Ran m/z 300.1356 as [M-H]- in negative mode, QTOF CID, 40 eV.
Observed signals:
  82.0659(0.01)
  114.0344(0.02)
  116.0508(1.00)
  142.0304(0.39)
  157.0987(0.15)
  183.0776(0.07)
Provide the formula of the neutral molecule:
C16H19N3O3
Output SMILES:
COCC1(C(N)=O)CCCN1C(=O)Cc1ccc(C#N)cc1
